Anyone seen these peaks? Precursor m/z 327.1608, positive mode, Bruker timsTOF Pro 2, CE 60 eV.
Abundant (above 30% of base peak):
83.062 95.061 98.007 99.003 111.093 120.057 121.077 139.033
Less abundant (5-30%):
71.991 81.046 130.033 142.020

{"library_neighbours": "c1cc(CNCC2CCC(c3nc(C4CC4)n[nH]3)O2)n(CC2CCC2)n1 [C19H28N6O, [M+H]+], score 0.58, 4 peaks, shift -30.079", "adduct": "[M+H]+", "neutral_mass": "326.1525", "candidate_formulas": "C18H19FN4O (-2.3 ppm), C11H16F2N10 (+2.4 ppm), C12H27ClN4O2S (-2.5 ppm), C13H22N6O2S (+3.2 ppm); 43 CHNOPSFCl formulas within 10 ppm", "formula": "C13H22N6O2S", "smiles": "CC(C)c1cnc(S(=O)(=O)C(C)c2nnnn2C)n1C(C)C", "name": "5-(1-{[1,5-bis(propan-2-yl)-1H-imidazol-2-yl]sulfonyl}ethyl)-1-methyl-1H-1,2,3,4-tetrazole"}
